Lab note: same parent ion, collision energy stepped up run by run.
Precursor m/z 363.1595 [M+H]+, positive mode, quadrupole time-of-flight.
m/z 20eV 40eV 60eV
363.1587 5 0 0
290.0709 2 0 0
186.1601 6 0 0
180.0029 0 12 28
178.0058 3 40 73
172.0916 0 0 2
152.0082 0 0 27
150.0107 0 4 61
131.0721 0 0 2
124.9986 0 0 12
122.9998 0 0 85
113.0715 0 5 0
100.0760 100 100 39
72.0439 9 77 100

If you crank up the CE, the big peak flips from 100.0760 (C5H10NO+) to 72.0439 (C3H6NO+).
{"fragments": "178.0058 C9H5ClNO+; 150.0107 C8H5ClN+; 100.0760 C5H10NO+; 72.0439 C3H6NO+", "formula": "C18H23ClN4O2", "smiles": "c1(Cl)ccc2[nH]c(C(=O)N3CCN(C(=O)N(CC)CC)CC3)cc2c1"}
